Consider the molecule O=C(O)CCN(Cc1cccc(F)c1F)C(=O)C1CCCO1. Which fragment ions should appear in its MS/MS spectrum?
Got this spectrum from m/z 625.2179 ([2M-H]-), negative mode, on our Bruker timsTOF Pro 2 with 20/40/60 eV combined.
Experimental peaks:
149.028=28 = C8H4FNO-
190.068=3
220.077=9
240.084=35 = C12H12F2NO2-
312.106=100 = C15H16F2NO4-
CCS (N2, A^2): 239.7
